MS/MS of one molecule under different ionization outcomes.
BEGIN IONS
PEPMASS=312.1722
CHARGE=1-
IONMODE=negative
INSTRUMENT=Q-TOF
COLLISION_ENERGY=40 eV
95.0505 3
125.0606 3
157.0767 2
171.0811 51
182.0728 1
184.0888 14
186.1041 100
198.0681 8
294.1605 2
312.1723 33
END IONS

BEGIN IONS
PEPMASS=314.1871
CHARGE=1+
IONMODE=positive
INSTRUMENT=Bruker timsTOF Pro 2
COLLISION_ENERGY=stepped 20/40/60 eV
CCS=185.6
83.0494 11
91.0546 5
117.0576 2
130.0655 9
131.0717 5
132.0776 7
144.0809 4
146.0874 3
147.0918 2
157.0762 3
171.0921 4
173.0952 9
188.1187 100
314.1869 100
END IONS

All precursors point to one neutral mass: 313.1795 from 312.1722 as [M-H]-, 313.1798 from 314.1871 as [M+H]+.
What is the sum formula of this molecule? C18H23N3O2. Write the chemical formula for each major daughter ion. from the [M-H]- precursor, 198.0681 C11H8N3O-, 186.1041 C11H12N3-, 184.0888 C11H10N3-. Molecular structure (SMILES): Cc1ccccc1-c1cc(NC(=O)CC2CCOCC2)n(C)n1.
